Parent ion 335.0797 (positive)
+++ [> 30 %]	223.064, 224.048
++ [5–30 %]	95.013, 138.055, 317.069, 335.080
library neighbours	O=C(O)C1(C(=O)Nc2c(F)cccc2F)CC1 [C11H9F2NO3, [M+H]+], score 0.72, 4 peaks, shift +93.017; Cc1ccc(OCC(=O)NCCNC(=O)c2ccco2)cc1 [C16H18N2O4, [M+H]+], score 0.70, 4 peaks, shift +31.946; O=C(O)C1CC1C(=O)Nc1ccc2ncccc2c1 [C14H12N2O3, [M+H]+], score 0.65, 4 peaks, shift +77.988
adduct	[M+H]+
formula	C16H15ClN2O4
smiles	Clc1ccc2c(c1)CN(CCNC(=O)c1ccoc1)C(=O)CO2
instrument	Orbitrap ID-X
collision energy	NCE 20
